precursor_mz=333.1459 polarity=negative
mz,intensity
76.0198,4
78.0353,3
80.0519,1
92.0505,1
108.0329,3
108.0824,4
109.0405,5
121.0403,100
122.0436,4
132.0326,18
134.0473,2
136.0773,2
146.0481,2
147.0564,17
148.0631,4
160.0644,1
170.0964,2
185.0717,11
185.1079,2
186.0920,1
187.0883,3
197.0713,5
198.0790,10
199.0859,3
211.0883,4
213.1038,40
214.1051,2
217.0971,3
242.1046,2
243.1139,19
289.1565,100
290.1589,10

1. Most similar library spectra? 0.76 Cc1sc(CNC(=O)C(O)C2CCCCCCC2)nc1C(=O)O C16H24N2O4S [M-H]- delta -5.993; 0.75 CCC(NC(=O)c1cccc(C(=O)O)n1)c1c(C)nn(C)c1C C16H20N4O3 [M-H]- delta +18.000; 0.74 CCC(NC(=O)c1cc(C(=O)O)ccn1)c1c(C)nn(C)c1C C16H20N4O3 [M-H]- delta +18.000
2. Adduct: [M-H]-
3. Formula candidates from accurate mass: C17H22N2O5 (+0.9 ppm), C14H23FN2O6 (-2.5 ppm), C13H26F3O4P (+3.3 ppm), C12H23ClN6O3 (+3.5 ppm); 50 CHNOPSFCl formulas within 10 ppm
4. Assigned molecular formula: C17H22N2O5
5. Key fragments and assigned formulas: 289.1565 C16H21N2O3-, 243.1139 C14H15N2O2-, 213.1038 C13H13N2O-, 197.0713 C12H9N2O-, 185.0717 C11H9N2O-, 147.0564 C8H7N2O-, 132.0326 C7H4N2O-, 121.0403 C6H5N2O-
6. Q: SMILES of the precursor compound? CCOC1CC(NC(=O)c2ccc(C(=O)O)cn2)C12CCOCC2
7. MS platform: Bruker timsTOF Pro 2
8. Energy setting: 40 eV
9. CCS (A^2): 193.9
